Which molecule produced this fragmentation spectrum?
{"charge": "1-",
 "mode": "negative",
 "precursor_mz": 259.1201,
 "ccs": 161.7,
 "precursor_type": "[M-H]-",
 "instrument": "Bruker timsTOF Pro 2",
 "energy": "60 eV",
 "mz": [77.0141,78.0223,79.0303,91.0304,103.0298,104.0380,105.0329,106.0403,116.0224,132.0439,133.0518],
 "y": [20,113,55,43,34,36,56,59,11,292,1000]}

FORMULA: C13H16N4O2
SMILES: N(C(=O)C(C)(O)C1CCC1)c1ccc2nncn2c1
